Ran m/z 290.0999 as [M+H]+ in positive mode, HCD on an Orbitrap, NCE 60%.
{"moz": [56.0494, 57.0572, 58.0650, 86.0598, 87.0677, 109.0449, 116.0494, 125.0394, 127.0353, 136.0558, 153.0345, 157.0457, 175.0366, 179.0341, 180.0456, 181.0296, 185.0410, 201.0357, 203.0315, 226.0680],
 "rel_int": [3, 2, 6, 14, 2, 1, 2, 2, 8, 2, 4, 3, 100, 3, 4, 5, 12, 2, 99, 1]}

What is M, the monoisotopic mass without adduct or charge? 289.0926. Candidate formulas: C8H20NO8P (-0.1 ppm), C13H14F3NO3 (+0.2 ppm), C10H19Cl2F2N3 (+0.7 ppm), C16H16FNOS (-3.6 ppm); 21 CHNOPSFCl formulas within 5 ppm. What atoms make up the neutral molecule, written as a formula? C13H14F3NO3. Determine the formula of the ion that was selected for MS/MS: C13H15F3NO3+. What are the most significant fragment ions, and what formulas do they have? 203.0315 C9H6F3O2+; 175.0366 C8H6F3O+; 86.0598 C4H8NO+. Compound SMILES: O=C(O)c1ccc(CN2CCOCC2)c(C(F)(F)F)c1.
